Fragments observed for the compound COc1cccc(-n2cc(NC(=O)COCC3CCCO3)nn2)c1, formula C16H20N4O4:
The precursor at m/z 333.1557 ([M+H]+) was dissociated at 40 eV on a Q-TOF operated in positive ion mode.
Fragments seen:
231.0882 999 C11H11N4O2+
216.0647 126
203.0929 286 C10H11N4O+
201.0776 93 C10H9N4O+
191.0931 224 C9H11N4O+
175.0870 84
147.0684 563 C7H7N4+
146.0613 203
134.0608 357
133.0526 216 C6H5N4+
132.0684 90
132.0450 325
117.0579 99
107.0498 172 C7H7O+
85.0659 578 C5H9O+
CCS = 179.7
